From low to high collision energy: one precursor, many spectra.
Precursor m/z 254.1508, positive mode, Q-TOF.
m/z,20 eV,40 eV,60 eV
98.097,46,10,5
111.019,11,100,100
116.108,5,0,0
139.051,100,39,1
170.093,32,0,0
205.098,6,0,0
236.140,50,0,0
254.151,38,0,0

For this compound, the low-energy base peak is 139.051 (C6H7N2O2+) and the high-energy base peak is 111.019 (C4H3N2O2+).
adduct	[M+H]+
fragments	236.140 C12H18N3O2+, 170.093 C7H12N3O2+, 139.051 C6H7N2O2+, 111.019 C4H3N2O2+, 98.097 C6H12N+
formula	C12H19N3O3
smiles	n1[nH]c(OCC)cc1C(=O)N(C)C1CCCC1O
name	5-ethoxy-N-[(1R,2R)-2-hydroxycyclopentyl]-N-methyl-1H-pyrazole-3-carboxamide
